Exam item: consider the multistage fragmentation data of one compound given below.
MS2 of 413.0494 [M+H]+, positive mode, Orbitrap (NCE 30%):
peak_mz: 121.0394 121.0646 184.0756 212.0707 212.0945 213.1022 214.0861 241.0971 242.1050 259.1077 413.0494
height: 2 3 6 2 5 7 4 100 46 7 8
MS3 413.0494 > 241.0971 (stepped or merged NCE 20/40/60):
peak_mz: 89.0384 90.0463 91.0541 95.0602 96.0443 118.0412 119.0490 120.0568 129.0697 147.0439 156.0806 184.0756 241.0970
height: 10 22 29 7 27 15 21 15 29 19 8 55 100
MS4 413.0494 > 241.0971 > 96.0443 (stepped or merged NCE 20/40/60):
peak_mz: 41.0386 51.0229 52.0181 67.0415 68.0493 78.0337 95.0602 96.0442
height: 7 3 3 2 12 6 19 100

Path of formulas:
C20H18BrN2O3+ -(C6H5BrO)-> C14H13N2O2+
- What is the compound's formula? C20H17BrN2O3
- Any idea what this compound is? 3-[(2-bromophenoxy)methyl]-4-methoxy-N-(3-pyridinyl)benzamide
- Structure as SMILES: COc1ccc(C(=O)Nc2cccnc2)cc1COc1ccccc1Br
